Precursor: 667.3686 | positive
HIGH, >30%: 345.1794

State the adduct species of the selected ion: [2M+Na]+
Which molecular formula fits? C17H26N2O4
Annotated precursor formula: C34H52N4NaO8+
MS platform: Bruker timsTOF Pro 2
Energy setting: 20 eV
Collision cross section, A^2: 244.6
